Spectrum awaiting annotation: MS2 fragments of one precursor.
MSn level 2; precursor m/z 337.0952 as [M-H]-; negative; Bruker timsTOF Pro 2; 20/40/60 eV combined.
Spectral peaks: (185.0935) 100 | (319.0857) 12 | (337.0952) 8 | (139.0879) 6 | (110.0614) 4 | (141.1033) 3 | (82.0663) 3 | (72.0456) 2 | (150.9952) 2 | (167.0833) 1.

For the [M-H]- case the neutral comes to 337.0952 + 1.0073 = 338.1025 Da.
Got 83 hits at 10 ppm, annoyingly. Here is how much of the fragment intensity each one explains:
C10H20ClN6O3P +0.5 ppm, 100%
C10H14N10O2S +0.8 ppm, 100%
C15H19N2O5P -2.0 ppm, 100%
C9H16ClFN8O3 +2.0 ppm, 100%
C16H19ClN2O4 -2.5 ppm, 100%
Coverage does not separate C16H19ClN2O4 from C10H14N10O2S; the formula is C16H19ClN2O4 (-2.5 ppm, RDBE 8).
Fragment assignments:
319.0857 C16H16ClN2O3-, loss of water (H2O)
185.0935 C8H13N2O3-, loss of C8H5ClO
141.1033 C7H13N2O-, loss of C9H5ClO3
139.0879 C7H11N2O-, loss of C9H7ClO3
110.0614 C6H8NO-, loss of C10H10ClNO3
Fragmentation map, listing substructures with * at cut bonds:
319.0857 *C(=O)C1CCC(C(=O)NC)CN1C(=O)Cc1cccc(Cl)c1
185.0935 *N1CC(C(=O)NC)CCC1C(=O)O
141.1033 *C1CCC(C(=O)NC)CN1*
139.0879 *C1CCC(C(=O)NC)CN1*
The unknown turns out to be (2S,5S)-1-[2-(3-chlorophenyl)acetyl]-5-(methylcarbamoyl)piperidine-2-carboxylic acid; its formula is C16H19ClN2O4 and its SMILES is CNC(=O)C1CCC(C(=O)O)N(C(=O)Cc2cccc(Cl)c2)C1.
